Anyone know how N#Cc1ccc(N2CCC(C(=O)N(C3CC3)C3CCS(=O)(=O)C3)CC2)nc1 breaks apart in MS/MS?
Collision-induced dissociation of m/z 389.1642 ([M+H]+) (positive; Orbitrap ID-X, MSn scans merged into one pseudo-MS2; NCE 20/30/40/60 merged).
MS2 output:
**large [>30%]** 132.056; 186.103; 214.098
**medium [5-30%]** 55.054; 76.018; 103.029; 105.045; 121.040; 158.071; 389.164
**small [<5%]** 67.054; 93.057; 95.049; 120.056; 184.087; 196.087
